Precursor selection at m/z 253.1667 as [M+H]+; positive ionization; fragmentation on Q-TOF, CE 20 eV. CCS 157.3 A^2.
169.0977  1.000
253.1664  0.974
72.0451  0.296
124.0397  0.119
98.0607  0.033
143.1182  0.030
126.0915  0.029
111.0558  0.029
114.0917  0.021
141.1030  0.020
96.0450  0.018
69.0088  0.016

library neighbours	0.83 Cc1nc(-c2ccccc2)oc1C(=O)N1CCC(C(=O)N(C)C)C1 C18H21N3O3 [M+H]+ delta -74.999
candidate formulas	C9H21FN4O3 (-1.4 ppm), C12H20N4O2 (+3.2 ppm), C10H25N2O3P (-3.4 ppm), C11H25ClN2O2 (-4.1 ppm), C11H24O6 (+8.5 ppm); 6 CHNOPSFCl formulas within 10 ppm
formula	C12H20N4O2
groups	amide, pyrrolidine
name	N,N-dimethyl-1-[3-(propan-2-yl)-1,2,4-oxadiazol-5-yl]pyrrolidine-3-carboxamide
smiles	N(C)(C)C(=O)C1CCN(c2nc(C(C)C)no2)C1
